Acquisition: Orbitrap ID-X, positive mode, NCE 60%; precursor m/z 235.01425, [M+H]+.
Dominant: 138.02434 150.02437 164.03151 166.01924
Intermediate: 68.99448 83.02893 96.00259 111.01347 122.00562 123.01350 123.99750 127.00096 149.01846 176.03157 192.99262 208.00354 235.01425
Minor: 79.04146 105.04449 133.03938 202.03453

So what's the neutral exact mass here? 234.0075
So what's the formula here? C8H5F3N2OS
Identify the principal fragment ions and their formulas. 166.01924 C7H6N2OS+, 150.02437 C7H6N2S+, 138.02434 C6H6N2S+, 122.00562 C6H4NS+, 68.99448 CF3+
Q: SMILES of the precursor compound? Nc1nc2ccc(OC(F)(F)F)cc2s1
Assigned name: riluzole
